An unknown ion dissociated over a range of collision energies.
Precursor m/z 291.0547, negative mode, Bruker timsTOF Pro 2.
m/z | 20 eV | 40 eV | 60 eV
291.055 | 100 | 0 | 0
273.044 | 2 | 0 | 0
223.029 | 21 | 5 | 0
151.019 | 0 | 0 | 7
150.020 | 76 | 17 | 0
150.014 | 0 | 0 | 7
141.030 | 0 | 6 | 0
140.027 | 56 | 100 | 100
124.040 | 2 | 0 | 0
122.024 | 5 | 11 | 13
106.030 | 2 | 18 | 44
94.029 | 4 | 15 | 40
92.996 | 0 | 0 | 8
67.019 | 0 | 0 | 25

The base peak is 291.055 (C14H12ClN2O3-) when the collision energy is low and 140.027 (C7H7ClN-) when it is high.
1. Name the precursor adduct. [M-H]-
2. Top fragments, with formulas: 223.029 C10H8ClN2O2-; 150.020 C7H4NO3-; 140.027 C7H7ClN-; 122.024 C6H4NO2-; 106.030 C6H4NO-; 94.029 C5H4NO-; 67.019 C4H3O-
3. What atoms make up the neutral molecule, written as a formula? C14H13ClN2O3
4. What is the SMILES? Cc1cc(Cl)ccc1NC(=O)CNC(=O)c1ccoc1
